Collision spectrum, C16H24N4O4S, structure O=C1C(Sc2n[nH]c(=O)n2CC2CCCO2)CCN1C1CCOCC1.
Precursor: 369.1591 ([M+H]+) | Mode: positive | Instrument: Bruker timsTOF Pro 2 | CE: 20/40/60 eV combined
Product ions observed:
114.0921 : 5 | 128.0175 : 5 | 169.1104 : 9 | 200.0757 : 11 | 201.0450 : 9 | 285.1022 : 39 | 369.1596 : 100
CCS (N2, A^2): 189.2
